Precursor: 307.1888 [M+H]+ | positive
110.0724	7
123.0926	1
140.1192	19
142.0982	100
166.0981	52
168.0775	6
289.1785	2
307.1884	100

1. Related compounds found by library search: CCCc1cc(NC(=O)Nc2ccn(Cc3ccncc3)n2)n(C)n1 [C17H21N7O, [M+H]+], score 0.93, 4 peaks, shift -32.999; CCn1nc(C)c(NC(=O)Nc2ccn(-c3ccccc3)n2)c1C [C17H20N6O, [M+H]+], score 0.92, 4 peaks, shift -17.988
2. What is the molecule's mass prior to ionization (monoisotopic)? 306.1804
3. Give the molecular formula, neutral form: C14H22N6O2
4. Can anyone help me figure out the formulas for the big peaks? 168.0775 C7H10N3O2+; 166.0981 C8H12N3O+; 142.0982 C6H12N3O+; 140.1192 C7H14N3+; 110.0724 C5H8N3+
5. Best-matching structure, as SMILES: CCn1nc(C)c(NC(=O)Nc2ccn(CCOC)n2)c1C
6. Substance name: 3-(1-ethyl-3,5-dimethyl-1H-pyrazol-4-yl)-1-[1-(2-methoxyethyl)-1H-pyrazol-3-yl]urea
7. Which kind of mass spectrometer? Bruker timsTOF Pro 2
8. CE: 20 eV
